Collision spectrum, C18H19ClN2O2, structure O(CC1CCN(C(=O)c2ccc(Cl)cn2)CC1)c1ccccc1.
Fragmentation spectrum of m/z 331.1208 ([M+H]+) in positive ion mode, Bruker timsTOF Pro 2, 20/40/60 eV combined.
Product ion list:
m/z (Th) | int | Annotation
:--- | :--- | :---
76.019 | 8 | C5H2N+
81.071 | 2 | C6H9+
111.995 | 100 | C5H3ClN+
130.006 | 3 | 
139.990 | 30 | C6H3ClNO+
169.017 | 6 | C7H6ClN2O+
237.079 | 25 | C12H14ClN2O+
331.121 | 63 | C18H20ClN2O2+
Ion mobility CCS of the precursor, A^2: 177.0
